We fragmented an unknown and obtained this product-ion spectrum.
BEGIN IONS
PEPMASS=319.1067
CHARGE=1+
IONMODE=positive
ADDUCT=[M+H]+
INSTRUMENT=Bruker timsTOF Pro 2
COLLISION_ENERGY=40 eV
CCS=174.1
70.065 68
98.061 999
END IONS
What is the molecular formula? C14H14F4N2O2
Structure, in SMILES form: c1ccc(NC(=O)C2CCC(=O)N2C)cc1C(F)C(F)(F)F
